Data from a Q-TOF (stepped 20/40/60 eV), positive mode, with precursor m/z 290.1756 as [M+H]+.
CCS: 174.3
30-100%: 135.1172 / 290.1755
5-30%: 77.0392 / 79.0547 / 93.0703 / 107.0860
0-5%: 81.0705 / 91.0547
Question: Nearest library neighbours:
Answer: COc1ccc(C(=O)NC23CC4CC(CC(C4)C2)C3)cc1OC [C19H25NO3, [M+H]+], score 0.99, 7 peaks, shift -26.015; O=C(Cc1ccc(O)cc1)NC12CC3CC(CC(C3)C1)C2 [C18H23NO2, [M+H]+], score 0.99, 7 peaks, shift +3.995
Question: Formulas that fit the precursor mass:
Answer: C17H23NO3 (+1.8 ppm), C14H24FNO4 (-2.1 ppm), C14H27NO3S (-9.8 ppm); 11 CHNOPSFCl formulas within 10 ppm
Question: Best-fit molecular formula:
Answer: C17H23NO3
Question: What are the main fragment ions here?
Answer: 135.1172 C10H15+; 107.0860 C8H11+; 93.0703 C7H9+; 79.0547 C6H7+
Question: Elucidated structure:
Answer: COCc1ccc(C(=O)NC23CC4CC(CC(C4)C2)C3)o1
